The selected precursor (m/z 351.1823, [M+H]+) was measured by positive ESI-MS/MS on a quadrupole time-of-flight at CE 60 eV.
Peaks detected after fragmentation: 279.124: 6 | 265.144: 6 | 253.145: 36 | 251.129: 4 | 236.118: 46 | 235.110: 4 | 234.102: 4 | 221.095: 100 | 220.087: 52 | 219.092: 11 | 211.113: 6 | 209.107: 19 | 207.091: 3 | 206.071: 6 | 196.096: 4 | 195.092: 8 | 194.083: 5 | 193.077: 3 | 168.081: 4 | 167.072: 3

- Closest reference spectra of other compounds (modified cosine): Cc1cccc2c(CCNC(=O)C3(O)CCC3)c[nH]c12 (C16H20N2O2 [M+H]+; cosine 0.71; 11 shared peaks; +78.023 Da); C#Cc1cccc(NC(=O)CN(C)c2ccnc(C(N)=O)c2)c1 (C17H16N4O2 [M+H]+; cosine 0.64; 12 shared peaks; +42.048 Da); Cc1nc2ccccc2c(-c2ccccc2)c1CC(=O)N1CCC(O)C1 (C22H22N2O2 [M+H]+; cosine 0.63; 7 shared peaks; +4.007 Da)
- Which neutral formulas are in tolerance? C20H22N4O2 (+2.1 ppm), C12H23F5N4O2 (+2.6 ppm), C12H27ClN8S (-5.0 ppm); 47 CHNOPSFCl formulas within 10 ppm
- State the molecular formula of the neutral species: C20H22N4O2
- Identify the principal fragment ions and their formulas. 279.124 C16H15N4O+, 265.144 C16H17N4+, 253.145 C15H17N4+, 251.129 C15H15N4+, 236.118 C15H14N3+, 234.102 C15H12N3+, 220.087 C14H10N3+, 219.092 C15H11N2+
- Sum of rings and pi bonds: 12
- Canonical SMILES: Cc1cccc(-n2c(C)c(C)c3c(NC(=O)C4CCOC4)ncnc32)c1
